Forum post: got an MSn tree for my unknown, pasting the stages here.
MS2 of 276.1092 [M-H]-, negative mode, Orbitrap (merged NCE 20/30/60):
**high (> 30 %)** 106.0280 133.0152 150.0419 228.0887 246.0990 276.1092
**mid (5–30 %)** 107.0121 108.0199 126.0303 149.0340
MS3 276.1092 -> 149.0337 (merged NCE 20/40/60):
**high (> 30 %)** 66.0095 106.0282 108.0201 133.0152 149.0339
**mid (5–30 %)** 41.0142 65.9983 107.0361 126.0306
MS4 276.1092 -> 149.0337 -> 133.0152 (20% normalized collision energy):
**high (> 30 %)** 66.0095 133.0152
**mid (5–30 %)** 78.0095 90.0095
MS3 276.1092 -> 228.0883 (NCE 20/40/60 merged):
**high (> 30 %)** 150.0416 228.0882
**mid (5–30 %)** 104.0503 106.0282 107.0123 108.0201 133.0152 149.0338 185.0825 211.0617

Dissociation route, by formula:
C12H14N5O3- -(C7H11O2)-> C5H3N5O- -(H2N)-> C5HN4O-
C12H14N5O3- -(CH4O2)-> C11H10N5O-
{"formula": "C12H15N5O3", "class": "Nucleosides, nucleotides, and analogues > Nucleoside and nucleotide analogues", "smiles": "C=C1C(CO)C(O)CC1n1cnc2c(=O)nc(N)[nH]c21", "name": "Entecavir"}
